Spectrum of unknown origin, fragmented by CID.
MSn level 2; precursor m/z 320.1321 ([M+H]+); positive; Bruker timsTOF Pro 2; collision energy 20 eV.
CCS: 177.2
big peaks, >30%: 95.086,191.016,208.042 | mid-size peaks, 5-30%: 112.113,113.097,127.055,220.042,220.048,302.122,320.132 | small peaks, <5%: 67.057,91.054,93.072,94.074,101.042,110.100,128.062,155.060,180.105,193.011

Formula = C17H21NO3S
Smiles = S(=O)(=O)(NCC1CCCC(O)C1)c1ccc2ccccc2c1
